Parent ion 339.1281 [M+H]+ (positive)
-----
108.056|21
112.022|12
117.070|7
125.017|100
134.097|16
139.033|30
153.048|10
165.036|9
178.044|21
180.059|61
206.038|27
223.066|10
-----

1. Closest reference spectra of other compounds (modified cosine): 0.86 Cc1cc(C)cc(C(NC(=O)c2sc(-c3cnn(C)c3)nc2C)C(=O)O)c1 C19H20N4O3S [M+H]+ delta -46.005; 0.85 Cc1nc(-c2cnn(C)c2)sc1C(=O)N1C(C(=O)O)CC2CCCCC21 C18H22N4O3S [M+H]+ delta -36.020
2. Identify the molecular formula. C18H18N4OS
3. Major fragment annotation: 206.038 C9H8N3OS+; 180.059 C8H10N3S+; 125.017 C5H5N2S+
4. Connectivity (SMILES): Cc1nc(-c2cnn(C)c2)sc1C(=O)NC1(c2ccccc2)CC1
5. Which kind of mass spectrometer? Bruker timsTOF Pro 2
6. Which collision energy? 40 eV
7. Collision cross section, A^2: 185.3
